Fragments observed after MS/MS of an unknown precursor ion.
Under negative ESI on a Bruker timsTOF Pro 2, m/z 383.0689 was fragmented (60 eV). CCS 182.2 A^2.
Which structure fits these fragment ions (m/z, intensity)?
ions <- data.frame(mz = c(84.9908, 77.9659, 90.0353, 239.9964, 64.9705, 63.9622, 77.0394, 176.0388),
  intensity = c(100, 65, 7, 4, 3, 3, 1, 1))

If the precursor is [M-H]-, then M = 383.0689 + 1.0073 = 384.0762 Da.
Of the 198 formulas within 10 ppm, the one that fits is C17H15F3N2O3S (+1.6 ppm, RDBE 10).
With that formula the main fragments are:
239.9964 C7H5F3NO3S-, loss of C10H9N
84.9908 CF3O-, loss of C16H14N2O2S
77.9659 NO2S-, loss of C17H14F3NO
64.9705 HO2S-, loss of C17H13F3N2O
63.9622 O2S-, loss of C17H14F3N2O
Q: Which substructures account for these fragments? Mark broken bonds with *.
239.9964 *NS(=O)(=O)c1ccccc1OC(F)(F)F
84.9908 *OC(F)(F)F
77.9659 *NS(*)(=O)=O
These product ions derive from O=S(=O)(NCCc1c[nH]c2ccccc12)c1ccccc1OC(F)(F)F, molecular formula C17H15F3N2O3S.
